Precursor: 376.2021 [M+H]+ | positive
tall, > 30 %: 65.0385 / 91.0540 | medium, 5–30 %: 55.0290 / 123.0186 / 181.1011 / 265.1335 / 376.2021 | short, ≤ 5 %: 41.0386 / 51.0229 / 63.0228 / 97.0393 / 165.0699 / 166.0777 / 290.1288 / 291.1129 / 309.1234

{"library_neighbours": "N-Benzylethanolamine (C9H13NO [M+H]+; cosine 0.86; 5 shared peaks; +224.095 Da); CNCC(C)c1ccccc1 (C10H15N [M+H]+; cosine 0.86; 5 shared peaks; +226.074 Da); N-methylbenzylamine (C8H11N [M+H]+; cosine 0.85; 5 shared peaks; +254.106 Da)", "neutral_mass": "375.1947", "formula": "C23H25N3O2", "fragments": "265.1335 C17H17N2O+; 91.0540 C7H7+; 65.0385 C5H5+; 51.0229 C4H3+", "smiles": "c1(C(=O)NC2CCCC2)cn(Cc2ccccc2)nc1OCc1ccccc1", "name": "1-benzyl-3-(benzyloxy)-N-cyclopentyl-1H-pyrazole-4-carboxamide", "instrument": "Orbitrap ID-X, MSn scans merged into one pseudo-MS2", "collision_energy": "NCE 20/30/40/60 merged"}
